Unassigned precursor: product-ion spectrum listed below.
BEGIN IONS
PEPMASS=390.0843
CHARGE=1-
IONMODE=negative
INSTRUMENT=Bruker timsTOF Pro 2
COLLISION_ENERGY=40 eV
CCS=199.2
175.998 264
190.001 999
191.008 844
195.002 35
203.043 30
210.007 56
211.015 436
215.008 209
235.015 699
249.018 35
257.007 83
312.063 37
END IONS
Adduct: [M-H]-
Formula: C17H15F2N5O2S
Groups: amide, benzene ring, thiazole, aryl fluoride
Smiles: CC1(Cn2cc(C(=O)Nc3nc(-c4cc(F)ccc4F)cs3)nn2)COC1
